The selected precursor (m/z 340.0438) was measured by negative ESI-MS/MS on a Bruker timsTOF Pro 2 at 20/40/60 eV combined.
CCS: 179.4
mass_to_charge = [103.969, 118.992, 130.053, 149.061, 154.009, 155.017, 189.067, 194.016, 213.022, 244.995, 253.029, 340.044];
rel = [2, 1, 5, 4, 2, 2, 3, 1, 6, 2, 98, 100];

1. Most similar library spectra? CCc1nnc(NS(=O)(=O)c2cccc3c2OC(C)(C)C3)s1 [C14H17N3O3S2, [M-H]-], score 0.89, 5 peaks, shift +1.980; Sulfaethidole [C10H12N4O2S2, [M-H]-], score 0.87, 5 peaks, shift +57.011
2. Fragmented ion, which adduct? [M-H]-
3. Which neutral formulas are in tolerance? C13H15N3O4S2 (+2.0 ppm), C15H9FN5O2P (+9.6 ppm), C12H14F3NO5S (-10.0 ppm); 104 CHNOPSFCl formulas within 10 ppm
4. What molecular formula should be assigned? C13H15N3O4S2
5. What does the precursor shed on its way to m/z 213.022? C4H5N3S
6. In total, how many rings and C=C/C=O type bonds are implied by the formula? 8
7. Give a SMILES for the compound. CCc1nnc(NS(=O)(=O)c2ccc(C)c(C(=O)OC)c2)s1
